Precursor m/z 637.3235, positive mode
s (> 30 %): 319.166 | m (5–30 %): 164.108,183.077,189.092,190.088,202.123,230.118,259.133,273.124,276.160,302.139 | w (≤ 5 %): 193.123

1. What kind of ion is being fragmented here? [2M+H]+
2. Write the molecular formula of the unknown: C17H22N2O4
3. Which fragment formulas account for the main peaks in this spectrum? 319.166 C17H23N2O4+, 276.160 C16H22NO3+, 230.118 C14H16NO2+
4. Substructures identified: ester; urea; benzene ring
5. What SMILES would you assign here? CCCOc1ccc(C2NC(=O)NC(C)=C2C(=O)OCC)cc1
6. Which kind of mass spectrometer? Bruker timsTOF Pro 2
7. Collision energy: stepped 20/40/60 eV
8. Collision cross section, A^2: 263.8
